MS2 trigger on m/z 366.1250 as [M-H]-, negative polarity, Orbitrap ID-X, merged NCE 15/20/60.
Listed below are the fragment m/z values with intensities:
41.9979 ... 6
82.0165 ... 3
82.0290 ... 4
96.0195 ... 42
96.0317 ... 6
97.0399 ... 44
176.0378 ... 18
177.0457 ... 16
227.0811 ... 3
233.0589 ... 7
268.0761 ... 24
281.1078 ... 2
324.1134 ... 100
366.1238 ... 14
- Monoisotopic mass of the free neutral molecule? 367.1332
- Precursor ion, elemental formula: C20H17FN3O3-
- Which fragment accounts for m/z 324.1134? C18H15FN3O2-
- What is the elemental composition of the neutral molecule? C20H18FN3O3
- SMILES: Cc1cc(NC(=O)C(Cc2ccccc2)NC(=O)c2ccc(F)cc2)no1
